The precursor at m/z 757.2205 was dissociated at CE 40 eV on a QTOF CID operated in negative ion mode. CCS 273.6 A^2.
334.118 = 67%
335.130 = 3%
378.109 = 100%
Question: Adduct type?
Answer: [2M-H]-
Question: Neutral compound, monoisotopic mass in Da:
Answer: 379.1144
Question: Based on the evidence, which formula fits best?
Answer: C18H16F3N3O3
Question: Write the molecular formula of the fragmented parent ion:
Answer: C36H31F6N6O6-
Question: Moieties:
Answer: carboxylic acid, amide, aniline nitrogen, benzene ring, pyridine, piperazine, trifluoromethyl
Question: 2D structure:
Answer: O=C(O)c1ccc(C(=O)N2CCN(c3ccc(C(F)(F)F)cc3)CC2)cn1
